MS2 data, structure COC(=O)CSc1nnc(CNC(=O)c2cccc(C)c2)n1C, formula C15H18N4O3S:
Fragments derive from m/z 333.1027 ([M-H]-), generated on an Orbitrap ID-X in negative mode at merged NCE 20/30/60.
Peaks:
# LARGE, over 30%
114.012,141.023,173.071,229.108,260.073,301.075,333.101
# MEDIUM, 5 to 30%
55.030,57.975,166.007,198.033,247.064,259.065,273.080
# SMALL, up to 5%
41.998,134.060
